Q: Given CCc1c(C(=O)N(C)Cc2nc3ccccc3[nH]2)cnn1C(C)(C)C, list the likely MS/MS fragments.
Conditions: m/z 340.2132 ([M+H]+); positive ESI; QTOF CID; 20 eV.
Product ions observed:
123.0562:61[C6H7N2O+] 162.1035:5[C9H12N3+] 179.1186:100[C10H15N2O+] 284.1516:12[C15H18N5O+] 340.2144:52[C19H26N5O+]
Collision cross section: 189.2
